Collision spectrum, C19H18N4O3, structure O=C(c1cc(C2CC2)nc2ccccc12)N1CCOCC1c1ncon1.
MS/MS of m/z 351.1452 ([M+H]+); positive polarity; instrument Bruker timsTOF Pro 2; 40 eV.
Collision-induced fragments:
169.0893   999, 168.0815   743, 196.0766   458, 281.1291   302, 351.1459   190, 167.0736   178, 238.0987   169, 223.1238   154, 308.1404   122, 213.1028   108, 253.1350   93, 225.1033   71
